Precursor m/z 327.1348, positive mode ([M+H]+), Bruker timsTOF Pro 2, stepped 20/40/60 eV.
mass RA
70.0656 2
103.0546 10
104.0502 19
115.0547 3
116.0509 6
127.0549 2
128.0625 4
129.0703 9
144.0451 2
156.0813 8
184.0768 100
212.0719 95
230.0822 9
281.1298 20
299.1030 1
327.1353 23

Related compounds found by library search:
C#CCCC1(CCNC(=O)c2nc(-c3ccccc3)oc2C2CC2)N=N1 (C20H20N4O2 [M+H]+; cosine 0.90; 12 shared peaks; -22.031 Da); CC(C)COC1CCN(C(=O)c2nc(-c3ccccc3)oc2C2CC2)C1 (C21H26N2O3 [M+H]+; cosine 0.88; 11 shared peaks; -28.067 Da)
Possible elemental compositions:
C18H18N2O4 (+2.7 ppm), C14H22F3O3P (+5.1 ppm), C13H24FO6P (-5.9 ppm); 55 CHNOPSFCl formulas within 10 ppm
So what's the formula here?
C18H18N2O4
Fragmentation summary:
281.1298 C17H17N2O2+; 212.0719 C13H10NO2+; 184.0768 C12H10NO+; 156.0813 C11H10N+; 116.0509 C8H6N+
Which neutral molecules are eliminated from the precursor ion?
CH2O2 (formic acid (or H2O + CO)) to 281.1298
Structure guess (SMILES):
O=C(O)C1CCCN1C(=O)c1nc(-c2ccccc2)oc1C1CC1
